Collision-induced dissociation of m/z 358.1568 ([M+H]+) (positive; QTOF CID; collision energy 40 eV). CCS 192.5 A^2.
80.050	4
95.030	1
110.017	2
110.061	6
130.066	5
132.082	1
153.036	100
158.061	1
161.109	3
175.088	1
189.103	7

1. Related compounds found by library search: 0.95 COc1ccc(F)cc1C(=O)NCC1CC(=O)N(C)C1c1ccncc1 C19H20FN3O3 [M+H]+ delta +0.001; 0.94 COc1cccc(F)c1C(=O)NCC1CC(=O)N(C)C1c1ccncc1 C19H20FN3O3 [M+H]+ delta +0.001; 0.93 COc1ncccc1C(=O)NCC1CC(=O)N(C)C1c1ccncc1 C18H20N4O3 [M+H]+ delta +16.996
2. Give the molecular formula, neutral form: C19H20FN3O3
3. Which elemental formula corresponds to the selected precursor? C19H21FN3O3+
4. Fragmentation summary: 153.036 C8H6FO2+
5. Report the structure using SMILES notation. C1(CNC(=O)c2ccc(OC)cc2F)CC(=O)N(C)C1c1ccncc1
